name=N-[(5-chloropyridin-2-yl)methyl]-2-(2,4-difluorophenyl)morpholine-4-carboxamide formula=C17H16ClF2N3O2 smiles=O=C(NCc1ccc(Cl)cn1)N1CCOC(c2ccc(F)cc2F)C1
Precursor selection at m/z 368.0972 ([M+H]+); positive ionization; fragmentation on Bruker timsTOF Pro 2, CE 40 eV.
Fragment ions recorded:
strong (>30%): 126.011 169.017
medium (5-30%): 200.089 [C10H12F2NO+]
weak (<5%): 182.078 [C10H10F2N+] 90.034 [C6H4N+]
